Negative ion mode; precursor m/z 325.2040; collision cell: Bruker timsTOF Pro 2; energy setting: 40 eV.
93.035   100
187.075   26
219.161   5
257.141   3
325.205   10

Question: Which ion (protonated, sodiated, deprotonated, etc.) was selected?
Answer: [M-H]-
Question: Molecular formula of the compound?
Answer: C19H26N4O
Question: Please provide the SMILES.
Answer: CC1(C)C2CCCC2C1NCc1nc(COc2ccccc2)n[nH]1
